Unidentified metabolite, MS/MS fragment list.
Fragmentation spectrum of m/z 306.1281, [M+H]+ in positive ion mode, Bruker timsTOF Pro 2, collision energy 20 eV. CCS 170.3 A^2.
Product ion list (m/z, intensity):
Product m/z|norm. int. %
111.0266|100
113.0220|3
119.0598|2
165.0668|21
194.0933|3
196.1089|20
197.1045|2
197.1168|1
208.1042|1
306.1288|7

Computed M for [M+H]+: 306.1281 - 1.0073 = 305.1208
A 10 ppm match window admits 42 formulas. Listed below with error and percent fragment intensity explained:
C12H20FN3O3S -0.4 ppm, 100%
C15H19N3O2S +3.4 ppm, 99%
C12H17F2N3O4 +6.9 ppm, 100%
C8H16FN9OS +8.4 ppm, 100%
C15H19N3O2S and C12H17F2N3O4 tie on the fragments. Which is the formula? C15H19N3O2S (+3.4 ppm, RDBE 8).
With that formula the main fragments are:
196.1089 C9H14N3O2+, loss of C6H6S
165.0668 C8H9N2O2+, loss of C7H11NS
111.0266 C6H7S+, loss of C9H13N3O2
Fragments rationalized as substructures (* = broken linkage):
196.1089 *N(C)C(=O)c1c[nH]nc1C1CCOC1
165.0668 *C(=O)c1c[nH]nc1C1CCOC1
111.0266 *Cc1ccc(C)s1
With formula C15H19N3O2S, the structure that explains the spectrum is CN(Cc1ccc(C)s1)C(=O)c1c[nH]nc1C1CCOC1.
